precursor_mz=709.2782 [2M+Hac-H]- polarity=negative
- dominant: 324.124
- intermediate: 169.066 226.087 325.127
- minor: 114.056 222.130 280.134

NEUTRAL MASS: 325.1314
FORMULA: C19H19NO4
FRAGMENTS: 324.124 C19H18NO4-; 226.087 C14H12NO2-; 169.066 C12H9O-
SMILES: c1(-c2ccccc2OCC(=O)N2CCC(C(=O)O)C2)ccccc1
INSTRUMENT: Bruker timsTOF Pro 2
COLLISION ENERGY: 20/40/60 eV combined
CCS: 259.5
